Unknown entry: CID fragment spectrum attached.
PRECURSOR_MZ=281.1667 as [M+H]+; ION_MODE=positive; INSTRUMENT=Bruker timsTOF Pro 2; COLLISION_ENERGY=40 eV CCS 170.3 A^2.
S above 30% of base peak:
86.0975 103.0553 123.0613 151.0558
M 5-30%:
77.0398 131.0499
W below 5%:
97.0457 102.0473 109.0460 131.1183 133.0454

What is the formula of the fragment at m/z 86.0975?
C5H12N+
Give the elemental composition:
C15H21FN2O2
Give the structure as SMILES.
CCN(CC)CC(=O)NC1CCOc2c(F)cccc21
